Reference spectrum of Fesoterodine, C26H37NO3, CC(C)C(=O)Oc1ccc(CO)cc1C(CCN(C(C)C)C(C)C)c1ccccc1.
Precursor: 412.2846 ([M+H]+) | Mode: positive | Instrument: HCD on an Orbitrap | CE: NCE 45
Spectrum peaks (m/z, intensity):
41.0386	4	C3H5+
43.0542	6	C3H7+
72.0805	5	C4H10N+
91.0540	4	C7H7+
117.0697	2	C9H9+
133.0647	3	C9H9O+
195.0804	14	C14H11O+
213.0910	12	C14H13O2+
222.1278	16
223.1117	100	C16H15O+
264.1746	13	C19H22N+
282.1854	4	C19H24NO+
300.1961	11	C19H26NO2+
370.2380	6	C23H32NO3+
